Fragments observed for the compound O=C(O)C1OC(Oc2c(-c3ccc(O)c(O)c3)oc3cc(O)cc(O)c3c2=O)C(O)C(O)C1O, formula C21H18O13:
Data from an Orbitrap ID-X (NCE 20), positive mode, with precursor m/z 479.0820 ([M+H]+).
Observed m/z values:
325.0920	3
303.0503	100
163.0392	12
159.0289	4
113.0234	2
85.0284	3
